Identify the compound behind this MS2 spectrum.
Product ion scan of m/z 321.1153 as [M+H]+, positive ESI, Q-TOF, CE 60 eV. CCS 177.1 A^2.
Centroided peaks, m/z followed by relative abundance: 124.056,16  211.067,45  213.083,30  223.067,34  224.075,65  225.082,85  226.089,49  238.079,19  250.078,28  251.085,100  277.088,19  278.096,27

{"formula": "C18H13FN4O", "smiles": "Cn1c(-c2ccc(Oc3cnccn3)cc2)nc2c(F)cccc21"}
